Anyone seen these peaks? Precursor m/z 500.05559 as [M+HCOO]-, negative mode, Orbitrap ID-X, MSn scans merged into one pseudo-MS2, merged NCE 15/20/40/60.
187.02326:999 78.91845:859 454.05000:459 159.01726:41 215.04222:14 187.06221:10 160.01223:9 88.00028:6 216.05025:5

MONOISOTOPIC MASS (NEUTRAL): 455.0569. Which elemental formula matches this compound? C18H17BrF3N5O. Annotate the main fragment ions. 454.05000 C18H16BrF3N5O-; 187.02326 C6H2F3N4-; 78.91845 Br-. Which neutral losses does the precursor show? CH2O2 (formic acid from the adduct) to 454.05000. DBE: 11. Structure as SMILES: FC(F)(F)c1nnc2ccc(NCC3(c4cccc(Br)c4)CCOCC3)nn12.
